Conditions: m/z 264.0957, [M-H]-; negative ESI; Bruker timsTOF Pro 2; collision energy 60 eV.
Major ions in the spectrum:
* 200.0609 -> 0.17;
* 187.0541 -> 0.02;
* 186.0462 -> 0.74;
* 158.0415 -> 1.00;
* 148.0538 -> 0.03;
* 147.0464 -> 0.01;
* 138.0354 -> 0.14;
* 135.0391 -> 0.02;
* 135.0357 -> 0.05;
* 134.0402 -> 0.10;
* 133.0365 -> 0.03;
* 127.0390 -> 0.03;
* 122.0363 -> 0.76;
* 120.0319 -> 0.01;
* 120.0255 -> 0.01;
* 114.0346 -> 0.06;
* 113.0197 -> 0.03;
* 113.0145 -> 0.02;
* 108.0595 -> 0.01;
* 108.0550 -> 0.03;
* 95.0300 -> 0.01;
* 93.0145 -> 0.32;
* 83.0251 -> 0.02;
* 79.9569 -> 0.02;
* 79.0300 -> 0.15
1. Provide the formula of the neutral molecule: C13H13F2N3O
2. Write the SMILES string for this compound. CC(=O)Nc1c(C)cnn1Cc1cc(F)ccc1F
